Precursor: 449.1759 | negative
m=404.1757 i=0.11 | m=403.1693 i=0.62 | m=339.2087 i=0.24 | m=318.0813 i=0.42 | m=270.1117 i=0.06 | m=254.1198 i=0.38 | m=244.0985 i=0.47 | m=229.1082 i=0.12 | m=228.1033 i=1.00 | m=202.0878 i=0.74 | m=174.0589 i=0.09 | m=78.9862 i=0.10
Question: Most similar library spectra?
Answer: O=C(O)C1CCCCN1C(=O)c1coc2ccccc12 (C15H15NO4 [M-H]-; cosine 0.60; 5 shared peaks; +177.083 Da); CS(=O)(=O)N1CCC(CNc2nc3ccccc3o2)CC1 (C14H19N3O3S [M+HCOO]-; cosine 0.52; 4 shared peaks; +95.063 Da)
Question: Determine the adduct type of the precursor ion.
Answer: [M+HCOO]-
Question: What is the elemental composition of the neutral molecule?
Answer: C21H28N2O4S
Question: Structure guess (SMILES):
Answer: Cc1ccc2c(CC(=O)NC3CS(=O)(=O)CC3N3CCCCC3)coc2c1C
Question: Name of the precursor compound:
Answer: 2-(6,7-dimethyl-1-benzofuran-3-yl)-N-[1,1-dioxo-4-(piperidin-1-yl)-1lambda6-thiolan-3-yl]acetamide
Question: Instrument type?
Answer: Bruker timsTOF Pro 2
Question: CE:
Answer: 40 eV
Question: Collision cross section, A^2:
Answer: 201.2
